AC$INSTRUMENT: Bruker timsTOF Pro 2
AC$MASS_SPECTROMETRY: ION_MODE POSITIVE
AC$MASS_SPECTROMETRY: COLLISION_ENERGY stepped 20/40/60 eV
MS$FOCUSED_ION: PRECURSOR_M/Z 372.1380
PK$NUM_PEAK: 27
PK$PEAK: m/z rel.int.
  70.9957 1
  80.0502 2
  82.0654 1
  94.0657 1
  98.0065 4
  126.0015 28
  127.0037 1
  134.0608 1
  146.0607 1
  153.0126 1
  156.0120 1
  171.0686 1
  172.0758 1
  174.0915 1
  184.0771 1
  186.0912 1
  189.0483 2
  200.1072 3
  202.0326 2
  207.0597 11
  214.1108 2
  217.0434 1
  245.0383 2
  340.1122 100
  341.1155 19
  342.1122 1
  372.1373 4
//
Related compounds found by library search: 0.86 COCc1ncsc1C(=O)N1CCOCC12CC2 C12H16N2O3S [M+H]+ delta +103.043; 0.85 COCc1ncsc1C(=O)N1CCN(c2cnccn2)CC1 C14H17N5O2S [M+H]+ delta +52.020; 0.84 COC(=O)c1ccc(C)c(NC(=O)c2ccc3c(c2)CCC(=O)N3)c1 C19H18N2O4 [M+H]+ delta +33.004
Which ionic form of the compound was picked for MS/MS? [M+H]+
Formulas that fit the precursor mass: C27H17NO (-0.8 ppm), C19H21N3O3S (+1.0 ppm), C8H22Cl2F3N9 (-5.4 ppm), C16H23Cl2N5O (+7.4 ppm); 92 CHNOPSFCl formulas within 10 ppm
Identify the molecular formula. C19H21N3O3S
Identify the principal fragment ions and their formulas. 340.1122 C18H18N3O2S+; 207.0597 C10H11N2OS+; 200.1072 C13H14NO+; 126.0015 C5H4NOS+; 98.0065 C4H4NS+
Which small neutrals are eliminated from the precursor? CH4O (methanol) to 340.1122
Canonical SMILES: COCc1ncsc1C(=O)N1CCC(c2nc3cccc(C)c3o2)CC1
Can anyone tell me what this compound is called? 2-{1-[4-(methoxymethyl)-1,3-thiazole-5-carbonyl]piperidin-4-yl}-7-methyl-1,3-benzoxazole
